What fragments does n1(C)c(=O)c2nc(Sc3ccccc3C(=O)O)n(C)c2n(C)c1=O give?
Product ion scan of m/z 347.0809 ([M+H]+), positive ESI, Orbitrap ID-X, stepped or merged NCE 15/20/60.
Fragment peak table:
m=108.0553 i=11 | m=137.0052 i=59 = C7H5OS+ | m=162.0005 i=47 | m=203.0272 i=10 | m=257.0251 i=14 | m=272.0487 i=16 = C13H10N3O2S+ | m=329.0703 i=100 = C15H13N4O3S+ | m=347.0808 i=84 = C15H15N4O4S+
